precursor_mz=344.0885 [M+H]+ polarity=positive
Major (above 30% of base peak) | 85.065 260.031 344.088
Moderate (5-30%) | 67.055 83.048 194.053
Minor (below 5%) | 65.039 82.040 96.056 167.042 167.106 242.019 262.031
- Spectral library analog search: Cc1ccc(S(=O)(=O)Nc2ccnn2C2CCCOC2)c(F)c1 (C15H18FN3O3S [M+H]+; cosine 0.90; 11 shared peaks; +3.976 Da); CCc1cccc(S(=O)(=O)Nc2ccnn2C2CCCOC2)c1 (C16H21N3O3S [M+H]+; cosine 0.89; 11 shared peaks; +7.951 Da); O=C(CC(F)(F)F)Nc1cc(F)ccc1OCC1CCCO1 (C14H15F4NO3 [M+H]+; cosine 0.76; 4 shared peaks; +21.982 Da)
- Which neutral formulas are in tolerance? C12H20F2NO4PS (-1.9 ppm), C14H15F2N3O3S (+2.9 ppm), C11H19FNO8P (-5.9 ppm), C11H19F2N3O3S2 (-6.9 ppm); 89 CHNOPSFCl formulas within 10 ppm
- Assigned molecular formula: C14H15F2N3O3S
- Structural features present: sulfonamide, benzene ring, pyrazole, aryl fluoride
- Identified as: 3,5-difluoro-N-[1-(oxan-3-yl)-1H-pyrazol-5-yl]benzene-1-sulfonamide
- Which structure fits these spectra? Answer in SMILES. O=S(=O)(Nc1ccnn1C1CCCOC1)c1cc(F)cc(F)c1
- Instrument: Bruker timsTOF Pro 2
- CE: 20/40/60 eV combined
- Collision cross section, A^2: 173.1
